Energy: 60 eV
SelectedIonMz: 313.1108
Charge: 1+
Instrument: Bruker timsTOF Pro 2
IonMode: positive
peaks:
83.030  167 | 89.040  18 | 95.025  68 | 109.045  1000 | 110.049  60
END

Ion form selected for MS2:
[M+H]+
Interpreted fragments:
109.045 C7H6F+
Which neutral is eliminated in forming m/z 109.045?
C9H8N4O2
Which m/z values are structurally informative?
109.045 = fluorobenzyl
Molecular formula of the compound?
C16H13FN4O2
Can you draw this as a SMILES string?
O=C(Nc1cccn(Cc2ccc(F)cc2)c1=O)c1cnc[nH]1
